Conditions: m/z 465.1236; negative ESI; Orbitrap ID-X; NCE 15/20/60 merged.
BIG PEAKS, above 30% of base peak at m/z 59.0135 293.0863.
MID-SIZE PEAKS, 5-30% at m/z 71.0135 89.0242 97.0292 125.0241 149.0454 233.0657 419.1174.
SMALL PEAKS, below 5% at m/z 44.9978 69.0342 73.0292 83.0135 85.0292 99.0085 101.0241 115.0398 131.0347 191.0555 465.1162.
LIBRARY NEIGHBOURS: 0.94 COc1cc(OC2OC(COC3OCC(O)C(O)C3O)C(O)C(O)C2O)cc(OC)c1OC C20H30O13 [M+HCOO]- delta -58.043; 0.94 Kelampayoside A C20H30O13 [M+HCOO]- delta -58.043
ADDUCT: [M+HCOO]-
FORMULA: C17H24O12
PRECURSOR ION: C18H25O14-
RDBE: 6
CLASS: Organooxygen compounds / Carbohydrates and carbohydrate conjugates
GROUPS: alcohol; glycoside
SMILES: Cc1occc(=O)c1OC1OC(COC2OCC(O)(CO)C2O)C(O)C(O)C1O
